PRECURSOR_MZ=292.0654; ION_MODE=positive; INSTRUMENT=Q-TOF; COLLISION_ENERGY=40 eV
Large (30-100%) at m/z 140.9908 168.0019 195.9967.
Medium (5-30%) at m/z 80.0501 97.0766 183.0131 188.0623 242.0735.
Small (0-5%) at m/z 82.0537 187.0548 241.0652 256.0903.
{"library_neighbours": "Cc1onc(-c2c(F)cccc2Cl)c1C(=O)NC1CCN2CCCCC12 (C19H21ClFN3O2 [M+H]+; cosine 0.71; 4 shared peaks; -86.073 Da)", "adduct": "[M+H]+", "candidate_formulas": "C14H11ClFN3O (+2.3 ppm), C7H19ClN3O3PS (+2.7 ppm), C6H9F4N5O4 (-3.2 ppm), C7H13F3N3O4P (-5.0 ppm), C11H15ClFN3OS (-9.3 ppm); 47 CHNOPSFCl formulas within 10 ppm", "formula": "C14H11ClFN3O", "fragments": "256.0903 C14H11FN3O+; 242.0735 C13H9FN3O+; 188.0623 C10H7FN3+; 168.0019 C8H4ClFN+; 97.0766 C5H9N2+", "smiles": "Fc1ccc2[nH]c(-c3nc(CC4CC4)no3)c(Cl)c2c1"}
